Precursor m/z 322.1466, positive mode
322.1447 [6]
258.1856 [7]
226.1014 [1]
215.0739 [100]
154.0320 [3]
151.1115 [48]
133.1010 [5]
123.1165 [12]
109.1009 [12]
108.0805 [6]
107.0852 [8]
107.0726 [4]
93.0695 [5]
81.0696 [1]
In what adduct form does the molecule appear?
[M+H]+
What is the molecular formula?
C17H23NO3S
Any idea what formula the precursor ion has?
C17H24NO3S+
MS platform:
Orbitrap ID-X
Collision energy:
20% (normalized)
